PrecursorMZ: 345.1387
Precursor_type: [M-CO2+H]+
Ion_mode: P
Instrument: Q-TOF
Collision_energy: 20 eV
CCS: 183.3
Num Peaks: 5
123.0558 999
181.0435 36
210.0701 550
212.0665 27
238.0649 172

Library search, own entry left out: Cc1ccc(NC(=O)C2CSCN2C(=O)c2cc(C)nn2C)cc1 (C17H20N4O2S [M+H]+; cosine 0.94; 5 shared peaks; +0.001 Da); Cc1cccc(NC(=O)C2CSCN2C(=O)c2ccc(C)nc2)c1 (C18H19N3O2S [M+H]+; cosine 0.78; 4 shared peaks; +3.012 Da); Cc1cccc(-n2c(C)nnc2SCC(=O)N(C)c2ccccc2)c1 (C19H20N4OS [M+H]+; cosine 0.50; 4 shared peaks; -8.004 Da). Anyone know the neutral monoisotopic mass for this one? 388.1205. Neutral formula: C18H20N4O4S. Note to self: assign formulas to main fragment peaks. 123.0558 C6H7N2O+. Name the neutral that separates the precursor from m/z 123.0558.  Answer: C11H14N2OS. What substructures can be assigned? sulfonamide; benzene ring; pyridine; morpholine. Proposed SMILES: c1ccc2cccc(CS(=O)(=O)N3CCOC(c4nnc(CC)o4)C3)c2n1.
